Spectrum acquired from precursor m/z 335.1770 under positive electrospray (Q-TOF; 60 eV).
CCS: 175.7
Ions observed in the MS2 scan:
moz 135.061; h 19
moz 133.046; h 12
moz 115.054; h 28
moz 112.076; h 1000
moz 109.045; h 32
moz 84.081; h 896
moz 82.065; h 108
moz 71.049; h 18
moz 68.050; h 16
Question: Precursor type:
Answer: [M+H]+
Question: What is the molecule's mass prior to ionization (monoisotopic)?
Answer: 334.1693
Question: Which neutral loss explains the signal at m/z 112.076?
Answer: C12H14FNO2
Question: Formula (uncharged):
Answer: C18H23FN2O3
Question: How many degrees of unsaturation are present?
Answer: 8
Question: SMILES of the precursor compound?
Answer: C1COC(c2cccc(F)c2)C(C)N1C(=O)C1CCCC(=O)N1C
